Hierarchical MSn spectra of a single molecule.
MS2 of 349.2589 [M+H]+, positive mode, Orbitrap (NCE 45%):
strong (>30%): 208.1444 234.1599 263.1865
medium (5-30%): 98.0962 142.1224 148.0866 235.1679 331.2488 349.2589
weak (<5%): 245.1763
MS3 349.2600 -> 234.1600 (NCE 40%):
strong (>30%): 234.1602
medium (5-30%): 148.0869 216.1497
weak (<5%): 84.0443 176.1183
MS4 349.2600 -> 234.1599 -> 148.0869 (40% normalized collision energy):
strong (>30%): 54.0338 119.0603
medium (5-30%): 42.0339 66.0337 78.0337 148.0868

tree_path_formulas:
C19H33N4O2+ -(C6H13NO)-> C13H20N3O+ -(C5H10O)-> C8H10N3+
formula	C19H32N4O2
smiles	CC(c1nc(C)cc(N2CCC(C)(O)CC2)n1)N1CCC(C)(O)CC1
